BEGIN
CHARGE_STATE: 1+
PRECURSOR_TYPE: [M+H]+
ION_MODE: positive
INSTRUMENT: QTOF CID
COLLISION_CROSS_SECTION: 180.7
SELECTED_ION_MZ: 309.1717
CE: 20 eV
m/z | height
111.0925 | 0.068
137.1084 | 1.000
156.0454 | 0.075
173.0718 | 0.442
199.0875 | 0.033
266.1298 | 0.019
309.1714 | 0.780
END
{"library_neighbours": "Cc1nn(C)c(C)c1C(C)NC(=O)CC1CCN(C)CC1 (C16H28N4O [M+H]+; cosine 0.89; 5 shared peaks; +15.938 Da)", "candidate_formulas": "C15H21FN4O2 (-1.4 ppm), C18H20N4O (+2.3 ppm), C16H25N2O2P (-3.1 ppm), C17H25ClN2O (-3.6 ppm), C10H24N6O3S (+4.4 ppm); 25 CHNOPSFCl formulas within 10 ppm", "formula": "C18H20N4O", "fragments": "199.0875 C12H11N2O+; 173.0718 C10H9N2O+; 156.0454 C10H6NO+; 137.1084 C8H13N2+; 111.0925 C6H11N2+", "smiles": "Cc1nn(C)c(C)c1C(C)NC(=O)c1cccc2ncccc12", "name": "N-[1-(1,3,5-trimethyl-1H-pyrazol-4-yl)ethyl]quinoline-5-carboxamide"}
